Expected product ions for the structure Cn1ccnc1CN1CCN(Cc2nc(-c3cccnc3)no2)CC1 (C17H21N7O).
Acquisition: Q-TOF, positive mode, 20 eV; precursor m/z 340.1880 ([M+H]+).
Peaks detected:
+++, above 30% of base peak: 95.061 [C5H7N2+], 340.189 [C17H22N7O+]. ++, 5-30%: 193.145 [C10H17N4+], 258.136 [C13H16N5O+]. +, below 5%: 97.076 [C5H9N2+].
Ion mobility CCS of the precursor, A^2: 182.9
